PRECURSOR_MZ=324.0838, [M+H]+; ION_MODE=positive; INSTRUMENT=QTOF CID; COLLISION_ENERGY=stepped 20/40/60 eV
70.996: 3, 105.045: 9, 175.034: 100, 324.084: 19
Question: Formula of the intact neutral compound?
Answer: C14H17N3O2S2
Question: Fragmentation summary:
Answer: 175.034 C9H7N2S+; 70.996 C3H3S+
Question: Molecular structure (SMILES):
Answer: CC1(NCc2csc(-c3ccccn3)n2)CCS(=O)(=O)C1
